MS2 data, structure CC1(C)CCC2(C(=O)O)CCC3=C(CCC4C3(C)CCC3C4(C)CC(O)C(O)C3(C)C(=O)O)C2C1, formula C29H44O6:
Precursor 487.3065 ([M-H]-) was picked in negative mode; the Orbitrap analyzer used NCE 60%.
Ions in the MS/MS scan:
abundant, > 30 %: m/z 395.2574 [C26H35O3-], 411.2888 [C27H39O3-], 423.2885 [C28H39O3-], 469.2943 [C29H41O5-]
less abundant, 5–30 %: m/z 75.0082, 335.2366 [C24H31O-], 351.2672 [C25H35O-], 381.3144 [C27H41O-], 425.3037 [C28H41O3-], 441.2989 [C28H41O4-], 487.3044 [C29H43O6-]
